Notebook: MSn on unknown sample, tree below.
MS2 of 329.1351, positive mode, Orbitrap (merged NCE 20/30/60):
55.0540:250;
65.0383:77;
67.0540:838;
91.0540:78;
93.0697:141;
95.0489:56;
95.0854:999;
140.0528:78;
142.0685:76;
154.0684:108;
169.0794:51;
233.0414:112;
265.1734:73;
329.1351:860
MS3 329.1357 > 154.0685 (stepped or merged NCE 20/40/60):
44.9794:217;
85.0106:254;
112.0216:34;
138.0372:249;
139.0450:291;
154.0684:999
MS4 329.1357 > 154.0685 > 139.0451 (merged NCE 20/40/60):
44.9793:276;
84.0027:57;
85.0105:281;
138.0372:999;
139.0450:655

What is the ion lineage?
C15H25N2O2S2+ -(C7H13NO2S)-> C8H12NS+ -(CH3)-> C7H9NS+
Adduct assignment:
[M+H]+
Give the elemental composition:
C15H24N2O2S2
Structure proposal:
CC(C)c1nc(CCNS(=O)(=O)CC2CC3(CC3)C2)cs1
